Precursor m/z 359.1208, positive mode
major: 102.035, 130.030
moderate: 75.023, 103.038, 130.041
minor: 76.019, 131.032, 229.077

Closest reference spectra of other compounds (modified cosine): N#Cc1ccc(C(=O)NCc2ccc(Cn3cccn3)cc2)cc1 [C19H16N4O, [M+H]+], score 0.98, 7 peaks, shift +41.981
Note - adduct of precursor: [M+H]+
Which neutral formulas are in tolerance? C15H28Cl2O3S (-0.3 ppm), C19H16F2N2O3 (+1.7 ppm), C24H19ClO (+3.0 ppm), C12H22O12 (+6.7 ppm), C10H18N10OS2 (+8.0 ppm); 102 CHNOPSFCl formulas within 10 ppm
Give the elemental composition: C19H16F2N2O3
Library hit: 3-{2-[3-(difluoromethoxy)phenyl]morpholine-4-carbonyl}benzonitrile
Deduced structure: N#Cc1cccc(C(=O)N2CCOC(c3cccc(OC(F)F)c3)C2)c1
MS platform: Bruker timsTOF Pro 2
Collision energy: 60 eV
CCS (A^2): 180.9
